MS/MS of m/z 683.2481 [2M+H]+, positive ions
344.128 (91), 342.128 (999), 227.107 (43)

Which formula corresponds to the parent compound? C18H19N3O2S. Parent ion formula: C36H39N6O4S2+. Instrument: Bruker timsTOF Pro 2. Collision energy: 40 eV. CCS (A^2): 250.5.
